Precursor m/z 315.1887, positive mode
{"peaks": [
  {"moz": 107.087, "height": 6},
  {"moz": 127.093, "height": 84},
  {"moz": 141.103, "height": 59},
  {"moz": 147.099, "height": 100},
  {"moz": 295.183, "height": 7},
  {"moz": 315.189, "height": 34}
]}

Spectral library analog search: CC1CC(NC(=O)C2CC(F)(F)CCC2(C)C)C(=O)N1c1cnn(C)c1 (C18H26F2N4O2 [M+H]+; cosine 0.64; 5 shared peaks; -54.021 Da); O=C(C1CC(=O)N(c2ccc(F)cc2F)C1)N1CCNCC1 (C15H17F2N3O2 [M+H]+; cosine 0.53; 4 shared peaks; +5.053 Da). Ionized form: [M+H]+. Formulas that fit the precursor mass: C16H24F2N2O2 (+2.7 ppm), C10H26N4O7 (+4.1 ppm), C9H21F3N8O (+7.6 ppm), C15H26N2O5 (-8.7 ppm); 23 CHNOPSFCl formulas within 10 ppm. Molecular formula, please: C16H24F2N2O2. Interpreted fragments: 295.183 C16H24FN2O2+; 147.099 C8H13F2+; 141.103 C7H13N2O+; 127.093 C8H12F+. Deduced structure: CCC1(C(=O)N2CCCC3C(=O)NCC32)CCC(F)(F)CC1. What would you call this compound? (4aR,7aS)-1-(1-ethyl-4,4-difluorocyclohexanecarbonyl)-octahydro-1H-pyrrolo[3,4-b]pyridin-5-one. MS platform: Bruker timsTOF Pro 2. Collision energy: 20 eV. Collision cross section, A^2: 170.2.
